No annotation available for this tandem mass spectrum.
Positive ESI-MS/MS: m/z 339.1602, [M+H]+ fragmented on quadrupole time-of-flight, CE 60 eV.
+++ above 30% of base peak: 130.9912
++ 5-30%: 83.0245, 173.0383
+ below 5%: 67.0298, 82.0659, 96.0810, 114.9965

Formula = C14H22N6O2S
Smiles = CC(C)n1cc(S(=O)(=O)N2CCCC(n3ccnn3)CC2)cn1
Name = 1-{[1-(propan-2-yl)-1H-pyrazol-4-yl]sulfonyl}-4-(1H-1,2,3-triazol-1-yl)azepane
